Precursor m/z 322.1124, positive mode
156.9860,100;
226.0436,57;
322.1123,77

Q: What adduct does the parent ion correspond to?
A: [M+H]+
Q: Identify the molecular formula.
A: C16H17ClFN3O
Q: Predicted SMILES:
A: Cc1n[nH]c(C)c1C1CCCN1C(=O)c1ccc(F)cc1Cl
Q: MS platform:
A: Bruker timsTOF Pro 2
Q: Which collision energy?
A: 20 eV
Q: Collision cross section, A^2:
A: 172.4
